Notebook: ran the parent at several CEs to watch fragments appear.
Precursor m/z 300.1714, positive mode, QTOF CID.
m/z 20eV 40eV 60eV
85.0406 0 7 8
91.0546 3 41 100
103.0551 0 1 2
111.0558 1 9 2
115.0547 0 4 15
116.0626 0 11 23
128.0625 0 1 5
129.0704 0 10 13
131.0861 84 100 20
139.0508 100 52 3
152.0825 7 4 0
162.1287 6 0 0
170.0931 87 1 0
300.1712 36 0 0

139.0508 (C6H7N2O2+) is most intense at low collision energy but is overtaken by 91.0546 (C7H7+) at high collision energy.
ADDUCT	[M+H]+
FRAGMENTS	170.0931 C7H12N3O2+, 139.0508 C6H7N2O2+, 131.0861 C10H11+, 129.0704 C10H9+, 116.0626 C9H8+, 115.0547 C9H7+, 91.0546 C7H7+
FORMULA	C17H21N3O2
SMILES	Cc1nnc(CCC(=O)N(C)C2CCc3ccccc3C2)o1
